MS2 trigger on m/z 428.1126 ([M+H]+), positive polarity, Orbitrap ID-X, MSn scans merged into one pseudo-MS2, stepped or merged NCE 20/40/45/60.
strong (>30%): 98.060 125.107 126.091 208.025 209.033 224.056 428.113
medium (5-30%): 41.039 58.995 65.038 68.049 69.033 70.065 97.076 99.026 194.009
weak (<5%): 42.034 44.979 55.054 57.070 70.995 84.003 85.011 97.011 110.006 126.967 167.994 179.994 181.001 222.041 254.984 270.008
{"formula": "C18H25N3O3S3", "fragments": "224.056 C11H14NS2+; 209.033 C10H11NS2+; 208.025 C10H10NS2+; 126.091 C7H12NO+; 125.107 C7H13N2+; 98.060 C5H8NO+; 97.076 C5H9N2+; 65.038 C5H5+", "diagnostic_ions": "70.065 = pyrrolinium (proline/pyrrolidine immonium)", "smiles": "CC(C)(C)c1csc(-c2csc(S(=O)(=O)NCCCN3CCCC3=O)c2)n1"}
